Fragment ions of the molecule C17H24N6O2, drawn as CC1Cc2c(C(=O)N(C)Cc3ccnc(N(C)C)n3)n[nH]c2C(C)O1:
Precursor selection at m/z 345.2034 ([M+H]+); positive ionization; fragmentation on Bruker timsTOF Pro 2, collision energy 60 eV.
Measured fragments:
dominant [> 30 %]	135.0563 [C7H7N2O+]; 151.0986 [C7H11N4+]
intermediate [5–30 %]	81.0452 [C4H5N2+]; 124.0877 [C6H10N3+]; 166.1222
minor [≤ 5 %]	77.0391; 80.0501; 95.0611 [C5H7N2+]; 122.0723 [C6H8N3+]; 150.1035 [C8H12N3+]; 165.1140 [C8H13N4+]; 179.0823 [C9H11N2O2+]
Ion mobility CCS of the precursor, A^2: 191.4
